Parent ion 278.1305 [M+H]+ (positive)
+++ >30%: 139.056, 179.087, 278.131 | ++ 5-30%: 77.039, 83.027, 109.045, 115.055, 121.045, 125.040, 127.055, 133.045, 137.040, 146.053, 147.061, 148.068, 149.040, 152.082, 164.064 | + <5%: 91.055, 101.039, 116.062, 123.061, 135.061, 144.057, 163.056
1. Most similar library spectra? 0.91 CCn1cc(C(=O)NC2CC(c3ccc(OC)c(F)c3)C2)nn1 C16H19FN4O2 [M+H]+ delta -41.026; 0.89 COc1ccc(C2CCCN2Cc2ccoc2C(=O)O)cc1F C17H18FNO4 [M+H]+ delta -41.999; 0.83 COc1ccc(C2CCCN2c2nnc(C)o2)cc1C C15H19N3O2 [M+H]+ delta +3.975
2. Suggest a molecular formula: C14H16FN3O2
3. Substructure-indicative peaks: 109.045 = fluorobenzyl
4. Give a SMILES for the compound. COc1ccc(C2CCCN2c2nnc(C)o2)cc1F
5. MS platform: Bruker timsTOF Pro 2
6. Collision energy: stepped 20/40/60 eV
7. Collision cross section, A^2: 161.9
